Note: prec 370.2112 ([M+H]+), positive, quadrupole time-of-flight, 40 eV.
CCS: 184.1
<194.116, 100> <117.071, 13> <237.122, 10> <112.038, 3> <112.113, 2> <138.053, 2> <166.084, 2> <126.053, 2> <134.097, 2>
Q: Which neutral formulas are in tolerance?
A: C11H25F2N9O3 (-2.5 ppm), C19H26F3N3O (+3.1 ppm), C12H29FN7O3P (-3.9 ppm), C13H28FN5O6 (+4.2 ppm); 44 CHNOPSFCl formulas within 10 ppm
Q: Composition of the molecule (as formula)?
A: C19H26F3N3O
Q: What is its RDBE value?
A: 7
Q: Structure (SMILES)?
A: O=C(NCCC1CCN(CC(F)(F)F)CC1)NC1Cc2ccccc2C1
